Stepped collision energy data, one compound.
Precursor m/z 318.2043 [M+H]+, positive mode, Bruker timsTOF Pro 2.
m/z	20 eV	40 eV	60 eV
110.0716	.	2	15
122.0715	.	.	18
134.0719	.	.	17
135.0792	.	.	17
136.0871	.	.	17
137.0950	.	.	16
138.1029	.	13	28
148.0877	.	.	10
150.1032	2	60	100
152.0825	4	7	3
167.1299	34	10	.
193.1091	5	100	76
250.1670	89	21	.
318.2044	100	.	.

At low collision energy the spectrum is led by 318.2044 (C15H24N7O+); at high energy, 150.1032 (C8H12N3+) takes over.
Question: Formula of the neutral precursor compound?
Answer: C15H23N7O
Question: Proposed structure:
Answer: Cn1cnnc1C1CCCN(C(=O)NCCCn2ccnc2)C1
